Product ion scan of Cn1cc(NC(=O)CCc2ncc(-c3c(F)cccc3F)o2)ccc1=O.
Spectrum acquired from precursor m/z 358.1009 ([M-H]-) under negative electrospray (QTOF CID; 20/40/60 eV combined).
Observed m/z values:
m_z 93.015 | height 97 | annotation C6H2F-
m_z 108.033 | height 74 | annotation C5H4N2O-
m_z 113.020 | height 94 | annotation C6H3F2-
m_z 123.055 | height 31 | annotation C6H7N2O-
m_z 149.028 | height 297
m_z 160.057 | height 32 | annotation C10H7FN-
m_z 162.036 | height 27 | annotation C9H5FNO-
m_z 188.052 | height 642 | annotation C11H7FNO-
m_z 208.058 | height 107 | annotation C11H8F2NO-
m_z 244.073 | height 33 | annotation C12H10N3O3-
m_z 338.096 | height 168 | annotation C18H13FN3O3-
m_z 358.101 | height 999 | annotation C18H14F2N3O3-
Ion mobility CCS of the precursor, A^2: 191.7
